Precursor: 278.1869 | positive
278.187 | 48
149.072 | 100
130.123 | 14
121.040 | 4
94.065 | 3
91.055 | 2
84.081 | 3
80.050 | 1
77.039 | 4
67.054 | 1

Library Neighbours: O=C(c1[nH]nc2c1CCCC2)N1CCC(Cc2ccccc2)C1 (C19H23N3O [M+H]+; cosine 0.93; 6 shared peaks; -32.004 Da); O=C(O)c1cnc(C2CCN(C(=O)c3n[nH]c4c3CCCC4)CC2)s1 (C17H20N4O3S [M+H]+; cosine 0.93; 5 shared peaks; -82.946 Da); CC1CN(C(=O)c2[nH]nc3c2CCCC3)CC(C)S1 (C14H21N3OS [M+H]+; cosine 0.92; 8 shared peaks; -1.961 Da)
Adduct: [M+H]+
Formula: C15H23N3O2
Fragments: 149.072 C8H9N2O+; 130.123 C7H16NO+; 121.040 C6H5N2O+; 84.081 C5H10N+
Smiles: CCOCC1CCN(C(=O)c2[nH]nc3c2CCCC3)C1
Instrument: Bruker timsTOF Pro 2
Collision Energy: stepped 20/40/60 eV
Ccs: 165.8
